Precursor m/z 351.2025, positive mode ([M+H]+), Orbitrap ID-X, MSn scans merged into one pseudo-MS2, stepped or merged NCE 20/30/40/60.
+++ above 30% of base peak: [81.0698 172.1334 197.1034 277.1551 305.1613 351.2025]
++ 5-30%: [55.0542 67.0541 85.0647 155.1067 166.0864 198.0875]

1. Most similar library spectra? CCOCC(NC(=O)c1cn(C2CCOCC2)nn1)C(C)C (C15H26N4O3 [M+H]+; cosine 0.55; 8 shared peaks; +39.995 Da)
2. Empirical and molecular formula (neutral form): C17H26N4O4
3. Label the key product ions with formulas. 305.1613 C15H21N4O3+; 197.1034 C8H13N4O2+; 172.1334 C9H18NO2+; 166.0864 C9H12NO2+; 155.1067 C9H15O2+; 85.0647 C5H9O+; 81.0698 C6H9+; 67.0541 C5H7+
4. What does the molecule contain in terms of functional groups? ester; amide
5. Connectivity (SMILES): CCOC(=O)C1CCC(NC(=O)c2cn(C3CCOCC3)nn2)CC1
